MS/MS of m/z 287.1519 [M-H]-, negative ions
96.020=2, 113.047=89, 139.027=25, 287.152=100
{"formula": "C15H20N4O2", "groups": "amide, benzene ring", "smiles": "CC(C)CC(C(=O)NCc1n[nH]c(=O)[nH]1)c1ccccc1", "instrument": "Bruker timsTOF Pro 2", "collision_energy": "20 eV", "ccs": "179.5"}
